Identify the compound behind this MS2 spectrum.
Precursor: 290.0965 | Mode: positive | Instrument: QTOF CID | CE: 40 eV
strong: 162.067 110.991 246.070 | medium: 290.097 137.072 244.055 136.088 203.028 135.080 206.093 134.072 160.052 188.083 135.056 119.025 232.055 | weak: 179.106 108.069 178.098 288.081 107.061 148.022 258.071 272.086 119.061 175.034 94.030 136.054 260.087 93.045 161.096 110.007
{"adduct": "[M+H]+", "fragments": "246.070 C12H12N3OS+, 162.067 C8H8N3O+, 110.991 C5H3OS+", "formula": "C14H15N3O2S", "smiles": "O=C(Nc1ccc(N2CCOCC2)nc1)c1cccs1"}
